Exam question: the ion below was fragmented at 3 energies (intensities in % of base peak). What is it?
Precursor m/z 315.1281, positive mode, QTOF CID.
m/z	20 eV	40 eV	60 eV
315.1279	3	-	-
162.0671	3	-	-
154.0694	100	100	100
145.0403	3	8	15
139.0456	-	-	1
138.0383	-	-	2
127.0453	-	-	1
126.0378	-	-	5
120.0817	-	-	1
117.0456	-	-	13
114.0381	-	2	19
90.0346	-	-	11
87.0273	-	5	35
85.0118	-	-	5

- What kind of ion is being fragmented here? [M+H]+
- For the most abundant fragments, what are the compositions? 154.0694 C8H12NS+; 145.0403 C8H5N2O+; 117.0456 C7H5N2+; 114.0381 C5H8NS+
- Anyone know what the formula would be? C16H18N4OS
- Record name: N-[2-(4,5-dimethyl-1,3-thiazol-2-yl)propan-2-yl]-1H-indazole-7-carboxamide
- Which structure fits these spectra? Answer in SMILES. Cc1nc(C(C)(C)NC(=O)c2cccc3cn[nH]c23)sc1C
